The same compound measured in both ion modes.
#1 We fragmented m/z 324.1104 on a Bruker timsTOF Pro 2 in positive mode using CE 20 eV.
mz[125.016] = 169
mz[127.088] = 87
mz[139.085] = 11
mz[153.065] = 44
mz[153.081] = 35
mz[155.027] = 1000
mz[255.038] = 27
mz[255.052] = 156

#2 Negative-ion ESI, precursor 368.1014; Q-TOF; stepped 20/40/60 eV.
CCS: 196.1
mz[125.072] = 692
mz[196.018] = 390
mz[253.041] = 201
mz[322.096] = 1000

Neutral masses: 323.1031 from 324.1104 as [M+H]+, 323.1032 from 368.1014 as [M+HCOO]-.
Formula	C15H18ClN3O3
Fragments	from the [M+HCOO]- precursor, 322.096 C15H17ClN3O3-, 125.072 C6H9N2O-
Smiles	COc1ccc(Cl)cc1CNC(=O)N1CC(=O)N(C2CC2)C1
